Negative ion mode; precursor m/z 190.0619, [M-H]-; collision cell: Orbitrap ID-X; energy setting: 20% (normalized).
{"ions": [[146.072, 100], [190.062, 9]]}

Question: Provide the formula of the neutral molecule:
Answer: C9H9N3O2
Question: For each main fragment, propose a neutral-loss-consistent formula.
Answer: 146.072 C8H8N3-
Question: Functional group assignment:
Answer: carboxylic acid; pyrazole; pyrimidine
Question: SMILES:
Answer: Cc1cc2ncc(C(=O)O)c(C)n2n1
